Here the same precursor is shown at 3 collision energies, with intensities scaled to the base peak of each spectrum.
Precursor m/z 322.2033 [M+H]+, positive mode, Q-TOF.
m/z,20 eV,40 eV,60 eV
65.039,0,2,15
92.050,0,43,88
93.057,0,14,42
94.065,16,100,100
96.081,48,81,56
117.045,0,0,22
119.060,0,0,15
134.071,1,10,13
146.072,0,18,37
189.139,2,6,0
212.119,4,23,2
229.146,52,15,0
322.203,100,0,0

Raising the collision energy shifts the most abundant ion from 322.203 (C19H24N5+) to 94.065 (C6H8N+).
FRAGMENTS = 229.146 C13H17N4+; 212.119 C13H14N3+; 146.072 C8H8N3+; 134.071 C7H8N3+; 119.060 C7H7N2+; 117.045 C7H5N2+; 96.081 C6H10N+; 94.065 C6H8N+
FORMULA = C19H23N5
SMILES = Cc1ccnc(NCC2CCCN(Cc3cccnc3)C2)c1C#N
